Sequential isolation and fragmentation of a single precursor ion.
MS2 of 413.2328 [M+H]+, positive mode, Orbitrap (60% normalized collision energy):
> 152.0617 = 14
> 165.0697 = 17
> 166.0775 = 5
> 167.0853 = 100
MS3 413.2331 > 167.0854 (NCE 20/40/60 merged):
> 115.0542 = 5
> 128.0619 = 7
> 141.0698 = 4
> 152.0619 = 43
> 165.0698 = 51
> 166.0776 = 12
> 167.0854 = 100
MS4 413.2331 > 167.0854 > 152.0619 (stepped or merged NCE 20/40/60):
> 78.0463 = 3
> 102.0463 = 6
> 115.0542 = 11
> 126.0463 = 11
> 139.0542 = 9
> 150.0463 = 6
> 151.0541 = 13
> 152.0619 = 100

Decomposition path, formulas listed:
C26H29N4O+ -(C13H18N4O)-> C13H11+ -(CH3)-> C12H8+
Q: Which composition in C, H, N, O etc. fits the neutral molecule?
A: C26H28N4O
Q: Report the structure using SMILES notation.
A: c1c(C)nc(C2CC2)nc1C(=O)N1CCN(C(c2ccccc2)c2ccccc2)CC1
